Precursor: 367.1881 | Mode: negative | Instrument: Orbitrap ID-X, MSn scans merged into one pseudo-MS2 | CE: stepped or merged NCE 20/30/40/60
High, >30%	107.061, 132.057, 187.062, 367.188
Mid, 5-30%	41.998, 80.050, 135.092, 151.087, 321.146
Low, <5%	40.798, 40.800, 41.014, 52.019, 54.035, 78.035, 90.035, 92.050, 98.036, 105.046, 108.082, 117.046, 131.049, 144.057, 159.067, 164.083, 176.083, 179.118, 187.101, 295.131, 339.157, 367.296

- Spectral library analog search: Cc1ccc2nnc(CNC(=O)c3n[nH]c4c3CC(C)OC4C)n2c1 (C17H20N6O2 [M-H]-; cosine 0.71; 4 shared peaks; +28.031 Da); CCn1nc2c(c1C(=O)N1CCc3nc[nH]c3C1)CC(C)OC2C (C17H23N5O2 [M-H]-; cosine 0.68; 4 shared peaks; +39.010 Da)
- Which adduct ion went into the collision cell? [M-H]-
- Neutral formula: C19H24N6O2
- Write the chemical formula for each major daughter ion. 187.062 C9H7N4O-, 132.057 C7H6N3-, 107.061 C6H7N2-
- What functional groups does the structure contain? amide; pyridine; pyrazole
- Elucidated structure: CCn1nc2c(c1C(=O)NCc1nnc3ccc(C)cn13)CC(C)OC2C
